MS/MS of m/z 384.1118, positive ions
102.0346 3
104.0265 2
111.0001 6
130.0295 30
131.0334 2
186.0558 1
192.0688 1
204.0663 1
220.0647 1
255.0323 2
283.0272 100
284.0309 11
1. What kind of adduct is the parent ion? [M+H]+
2. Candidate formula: C20H18ClN3O3
3. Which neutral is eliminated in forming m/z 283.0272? C5H11NO
4. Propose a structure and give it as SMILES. C(=O)(c1ccccc1-c1nc(-c2cccc(Cl)c2)no1)N1CCC(C)(O)C1
5. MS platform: Bruker timsTOF Pro 2
6. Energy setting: 40 eV
7. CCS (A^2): 190.6
